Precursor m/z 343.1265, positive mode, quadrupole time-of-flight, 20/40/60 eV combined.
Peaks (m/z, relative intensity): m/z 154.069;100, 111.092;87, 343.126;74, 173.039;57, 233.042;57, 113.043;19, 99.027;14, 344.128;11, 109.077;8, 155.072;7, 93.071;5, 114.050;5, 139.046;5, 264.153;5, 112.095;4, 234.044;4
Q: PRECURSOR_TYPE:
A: [M+H]+
Q: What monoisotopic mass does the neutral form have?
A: 342.1184
Q: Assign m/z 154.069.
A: C8H12NS+
Q: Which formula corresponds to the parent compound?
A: C14H22N4O2S2
Q: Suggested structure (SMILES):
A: c1(S(=O)(=O)NCc2nc(C(C)(C)C)cs2)c(C)nn(C)c1C
